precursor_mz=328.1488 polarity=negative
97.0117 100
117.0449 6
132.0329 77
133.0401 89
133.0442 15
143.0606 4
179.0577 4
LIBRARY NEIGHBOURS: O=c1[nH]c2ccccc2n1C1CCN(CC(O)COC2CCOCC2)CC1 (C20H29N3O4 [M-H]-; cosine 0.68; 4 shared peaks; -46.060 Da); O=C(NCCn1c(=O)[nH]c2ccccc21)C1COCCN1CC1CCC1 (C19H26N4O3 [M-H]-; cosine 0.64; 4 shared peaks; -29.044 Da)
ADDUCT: [M-H]-
NEUTRAL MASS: 329.1562
FORMULA: C18H23N3OS
PRECURSOR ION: C18H22N3OS-
FRAGMENTS: 143.0606 C9H7N2-, 133.0401 C7H5N2O-, 132.0329 C7H4N2O-, 117.0449 C7H5N2-, 97.0117 C5H5S-
SMILES: Cc1ccc(C(=O)Nc2ccccc2NC2CCN(C)CC2)s1
NAME: 5-methyl-N-{2-[(1-methylpiperidin-4-yl)amino]phenyl}thiophene-2-carboxamide
INSTRUMENT: Bruker timsTOF Pro 2
COLLISION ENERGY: 60 eV
CCS: 182.9
